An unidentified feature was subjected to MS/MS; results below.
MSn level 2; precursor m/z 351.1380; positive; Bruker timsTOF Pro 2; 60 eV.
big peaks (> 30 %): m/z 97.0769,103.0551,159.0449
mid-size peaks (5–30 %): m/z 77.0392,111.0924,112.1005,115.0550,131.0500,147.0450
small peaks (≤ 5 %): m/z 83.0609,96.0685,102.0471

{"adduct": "[M+H]+", "formula": "C17H22N2O4S", "smiles": "CC1CN(C(=O)c2oc3ccccc3c2CS(C)(=O)=O)CC(C)N1"}
